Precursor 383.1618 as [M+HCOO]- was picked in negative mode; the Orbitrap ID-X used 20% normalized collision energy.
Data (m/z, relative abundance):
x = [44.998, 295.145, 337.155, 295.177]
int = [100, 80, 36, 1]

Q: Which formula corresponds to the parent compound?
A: C20H22N2O3
Q: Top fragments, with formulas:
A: 337.155 C20H21N2O3-; 295.145 C18H19N2O2-
Q: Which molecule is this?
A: (2S)-1-acetyl-N-[(3-methoxy-5-methylphenyl)methyl]-2,3-dihydro-1H-indole-2-carboxamide
Q: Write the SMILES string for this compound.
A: COc1cc(C)cc(CNC(=O)C2Cc3ccccc3N2C(C)=O)c1
